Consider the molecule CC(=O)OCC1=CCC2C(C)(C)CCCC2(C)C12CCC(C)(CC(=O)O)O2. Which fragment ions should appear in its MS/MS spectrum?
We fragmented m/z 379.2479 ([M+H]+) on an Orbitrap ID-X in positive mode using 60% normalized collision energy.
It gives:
strong (>30%): 69.0696 [C5H9+] 145.1011 [C11H13+] 159.1167 [C12H15+] 171.1170 [C13H15+] 201.1638 [C15H21+]
medium (5-30%): 55.0541 [C4H7+] 67.0540 [C5H7+] 71.0489 [C4H7O+] 81.0696 [C6H9+] 93.0696 [C7H9+] 95.0852 [C7H11+] 105.0696 [C8H9+] 107.0854 [C8H11+] 119.0853 [C9H11+] 131.0855 [C10H11+] 133.1012 [C10H13+] 143.0855 [C11H11+] 157.1009 [C12H13+] 173.1325 [C13H17+] 186.1407 [C14H18+]
